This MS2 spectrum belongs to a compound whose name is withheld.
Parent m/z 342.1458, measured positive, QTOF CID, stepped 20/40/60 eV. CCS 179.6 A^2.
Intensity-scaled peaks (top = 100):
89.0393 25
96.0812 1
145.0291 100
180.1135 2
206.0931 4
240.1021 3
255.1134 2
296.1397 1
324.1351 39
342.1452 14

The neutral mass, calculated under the [M+H]+ assumption, is 342.1458 - 1.0073 = 341.1385 Da.
Formula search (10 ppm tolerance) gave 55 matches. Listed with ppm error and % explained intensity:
C11H19N9O2S +0.8 ppm, 100%
C18H19N3O4 +2.8 ppm, 100%
C13H20ClN7O2 +5.3 ppm, 100%
Parsimony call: C18H19N3O4 (+2.8 ppm, RDBE 11) beats C11H19N9O2S, which covers the fragments equally but needs more heteroatom kinds.
Fragment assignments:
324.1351 C18H18N3O3+, loss of water (H2O)
240.1021 C15H14NO2+, loss of C3H6N2O2
206.0931 C10H12N3O2+, loss of C8H8O2
145.0291 C9H5O2+, loss of C9H15N3O2
89.0393 C7H5+, loss of C11H15N3O4
Interpreted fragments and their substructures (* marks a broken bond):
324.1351 *C1(Cc2nc(C)no2)CCCN(C(=O)c2cc3ccccc3o2)C1
240.1021 *CC1(*)CCCN(C(=O)c2cc3ccccc3o2)C1
206.0931 *C(=O)N1CCCC(*)(Cc2nc(C)no2)C1
145.0291 *C(=O)c1cc2ccccc2o1
Record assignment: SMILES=Cc1noc(CC2(O)CCCN(C(=O)c3cc4ccccc4o3)C2)n1; formula=C18H19N3O4
